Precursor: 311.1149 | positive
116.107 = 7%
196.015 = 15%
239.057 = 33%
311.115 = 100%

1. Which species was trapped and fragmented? [M+H]+
2. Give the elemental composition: C11H17F3N4OS
3. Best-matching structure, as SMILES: c1(C(F)(F)F)nsc(NCCN2CCOC(C)(C)C2)n1
4. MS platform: Orbitrap ID-X
5. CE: NCE 20%
